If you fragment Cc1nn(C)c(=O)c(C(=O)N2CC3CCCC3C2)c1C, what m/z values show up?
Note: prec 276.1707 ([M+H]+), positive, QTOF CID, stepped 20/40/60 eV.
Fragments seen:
(165.0664 100)(C8H9N2O2+)  (276.1713 92)(C15H22N3O2+)  (136.0397 39)(C7H6NO2+)  (108.0447 15)(C6H6NO+)  (137.0715 10)(C7H9N2O+)  (80.0495 10)(C5H6N+)  (112.1126 4)(C7H14N+)  (92.0499 3)(C6H6N+)  (68.0494 2)(C4H6N+)
CCS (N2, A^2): 163.1
